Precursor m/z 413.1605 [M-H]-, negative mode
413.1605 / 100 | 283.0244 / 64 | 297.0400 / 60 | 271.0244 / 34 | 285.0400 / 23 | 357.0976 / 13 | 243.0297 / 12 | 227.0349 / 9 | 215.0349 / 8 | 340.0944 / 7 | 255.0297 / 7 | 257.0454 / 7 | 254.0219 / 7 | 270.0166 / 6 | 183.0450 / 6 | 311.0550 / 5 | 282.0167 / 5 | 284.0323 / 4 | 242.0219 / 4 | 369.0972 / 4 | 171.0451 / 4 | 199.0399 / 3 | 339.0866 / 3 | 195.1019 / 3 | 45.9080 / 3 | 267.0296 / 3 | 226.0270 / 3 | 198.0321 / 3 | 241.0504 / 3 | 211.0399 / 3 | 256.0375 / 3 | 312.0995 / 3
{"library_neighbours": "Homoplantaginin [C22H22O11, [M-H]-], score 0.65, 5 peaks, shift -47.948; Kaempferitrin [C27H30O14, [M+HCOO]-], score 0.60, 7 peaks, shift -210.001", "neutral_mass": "414.1679", "candidate_formulas": "C23H26O7 (-0.2 ppm), C10H24F5N8O2P (-0.5 ppm), C17H33ClFN2O2PS (+1.2 ppm), C17H32Cl2N2O5 (-2.5 ppm); 71 CHNOPSFCl formulas within 5 ppm", "formula": "C23H26O7", "np_class": "Shikimates and Phenylpropanoids > Xanthones > Plant xanthones", "smiles": "CC(C)(O)CCc1c(O)c(O)cc2oc3cc(O)c(CC=C(C)C)c(O)c3c(=O)c12", "name": "Garcinone C", "main_genus": "Garcinia", "instrument": "Orbitrap ID-X, MSn scans merged into one pseudo-MS2", "collision_energy": "NCE 20/40/60 merged"}
